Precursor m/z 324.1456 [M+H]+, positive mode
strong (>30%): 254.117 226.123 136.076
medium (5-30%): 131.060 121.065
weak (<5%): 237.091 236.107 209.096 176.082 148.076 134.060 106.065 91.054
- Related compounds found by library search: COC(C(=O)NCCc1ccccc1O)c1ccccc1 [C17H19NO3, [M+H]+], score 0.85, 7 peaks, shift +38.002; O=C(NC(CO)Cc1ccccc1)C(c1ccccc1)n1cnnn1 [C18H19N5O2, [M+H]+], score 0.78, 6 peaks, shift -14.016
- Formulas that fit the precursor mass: C17H17N5O2 (+0.3 ppm), C9H19ClFN9O (-0.6 ppm), C12H20F3N5S (-2.6 ppm), C11H23Cl2N7 (-2.7 ppm), C15H22N3O3P (-4.8 ppm); 17 CHNOPSFCl formulas within 5 ppm
- Formula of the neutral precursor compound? C17H17N5O2
- Molecular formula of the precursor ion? C17H18N5O2+
- If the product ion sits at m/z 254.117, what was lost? CH2N4
- Chemical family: Phenylacetamides
- Functional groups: amide; phenol; benzene ring
- SMILES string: O=C(NCCc1ccc(O)cc1)C(c1ccccc1)n1cnnn1
- Instrument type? Orbitrap ID-X
- CE: 20% (normalized)
